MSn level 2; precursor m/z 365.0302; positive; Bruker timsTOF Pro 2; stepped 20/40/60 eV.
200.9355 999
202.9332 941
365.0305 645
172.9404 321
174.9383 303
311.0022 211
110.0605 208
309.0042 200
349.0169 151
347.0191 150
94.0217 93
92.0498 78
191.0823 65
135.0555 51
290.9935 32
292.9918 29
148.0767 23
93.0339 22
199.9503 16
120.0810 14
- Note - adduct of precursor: [M+H]+
- From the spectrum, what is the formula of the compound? C16H14BrFN2O2
- Identify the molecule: 2-bromo-4-fluoro-N-(3-propanamidophenyl)benzamide
- Inferred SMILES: CCC(=O)Nc1cccc(NC(=O)c2ccc(F)cc2Br)c1
